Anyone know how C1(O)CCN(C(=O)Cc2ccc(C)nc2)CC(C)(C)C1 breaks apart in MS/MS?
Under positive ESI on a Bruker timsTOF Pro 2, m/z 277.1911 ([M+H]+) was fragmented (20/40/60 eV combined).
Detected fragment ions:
[277.192,100] "C16H25N2O2+"
[134.061,49] "C8H8NO+"
[107.073,37] "C7H9N+"
[106.065,33] "C7H8N+"
[126.128,14] "C8H16N+"
[77.039,6] "C6H5+"
[79.054,6] "C6H7+"
[92.049,6] "C6H6N+"
CCS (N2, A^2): 171.3
